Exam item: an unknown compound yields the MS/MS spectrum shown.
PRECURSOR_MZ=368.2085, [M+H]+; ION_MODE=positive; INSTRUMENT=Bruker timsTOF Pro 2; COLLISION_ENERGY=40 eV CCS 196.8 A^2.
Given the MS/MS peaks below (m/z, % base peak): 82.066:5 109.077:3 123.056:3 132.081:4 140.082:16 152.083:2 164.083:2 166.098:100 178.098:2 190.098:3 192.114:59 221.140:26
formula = C20H25N5O2
name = 1-(2,3-dihydro-1H-indol-1-yl)-2-[4-(4-methoxy-6-methylpyrimidin-2-yl)piperazin-1-yl]ethan-1-one
smiles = COc1cc(C)nc(N2CCN(CC(=O)N3CCc4ccccc43)CC2)n1
